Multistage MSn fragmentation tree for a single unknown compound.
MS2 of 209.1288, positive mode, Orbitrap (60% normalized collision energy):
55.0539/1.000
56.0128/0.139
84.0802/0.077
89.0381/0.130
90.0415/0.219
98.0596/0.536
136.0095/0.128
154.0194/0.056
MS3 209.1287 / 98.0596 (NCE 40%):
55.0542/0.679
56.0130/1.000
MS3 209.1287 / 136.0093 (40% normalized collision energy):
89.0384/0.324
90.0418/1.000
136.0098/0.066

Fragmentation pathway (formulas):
C11H17N2O2+, minus C6H9NO gives C5H8NO+
{"adduct": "[M+H-H2O]+", "formula": "C11H18N2O3", "smiles": "O=C(O)C1CCCN(C(=O)N2CCCC2)C1"}
